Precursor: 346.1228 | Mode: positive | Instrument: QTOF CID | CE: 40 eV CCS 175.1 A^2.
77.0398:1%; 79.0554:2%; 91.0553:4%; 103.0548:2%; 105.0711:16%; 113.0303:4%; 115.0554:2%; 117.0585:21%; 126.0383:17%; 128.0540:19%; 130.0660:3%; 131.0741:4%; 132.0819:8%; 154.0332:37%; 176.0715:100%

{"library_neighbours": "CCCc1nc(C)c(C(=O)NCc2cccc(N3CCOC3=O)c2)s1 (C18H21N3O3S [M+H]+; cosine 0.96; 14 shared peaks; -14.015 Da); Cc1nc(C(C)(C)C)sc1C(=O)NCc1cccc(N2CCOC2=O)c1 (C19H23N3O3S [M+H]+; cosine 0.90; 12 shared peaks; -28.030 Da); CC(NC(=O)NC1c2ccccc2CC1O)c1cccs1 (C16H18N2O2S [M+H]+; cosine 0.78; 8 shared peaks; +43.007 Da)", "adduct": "[M+H]+", "candidate_formulas": "C17H19N3O3S (+2.4 ppm), C16H24ClNO3S (-3.0 ppm), C9H17F6N3O4 (+9.3 ppm); 72 CHNOPSFCl formulas within 10 ppm", "formula": "C17H19N3O3S", "fragments": "176.0715 C10H10NO2+, 154.0332 C7H8NOS+, 117.0585 C8H7N+", "smiles": "CCc1nc(C)c(C(=O)NCc2cccc(N3CCOC3=O)c2)s1"}
